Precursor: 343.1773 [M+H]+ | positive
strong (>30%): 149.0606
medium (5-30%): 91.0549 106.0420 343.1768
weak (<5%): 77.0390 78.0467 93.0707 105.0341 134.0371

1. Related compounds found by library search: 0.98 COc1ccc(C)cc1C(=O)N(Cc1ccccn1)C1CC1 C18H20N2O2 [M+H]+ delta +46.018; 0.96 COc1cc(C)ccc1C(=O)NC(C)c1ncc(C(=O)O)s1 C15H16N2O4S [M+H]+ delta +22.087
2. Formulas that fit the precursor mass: C18H22N4O3 (+2.4 ppm), C18H30O2S2 (+3.8 ppm), C9H27N8O2PS (-4.4 ppm), C14H28ClFN2O4 (-6.3 ppm), C11H27N4O6P (+9.4 ppm); 46 CHNOPSFCl formulas within 10 ppm
3. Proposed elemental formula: C18H22N4O3
4. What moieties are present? amide; methoxy; benzene ring; piperazine; pyrimidine
5. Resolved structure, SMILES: COc1ccnc(N2CCN(C(=O)c3cc(C)ccc3OC)CC2)n1
6. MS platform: Bruker timsTOF Pro 2
7. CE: 20/40/60 eV combined
8. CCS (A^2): 180.0
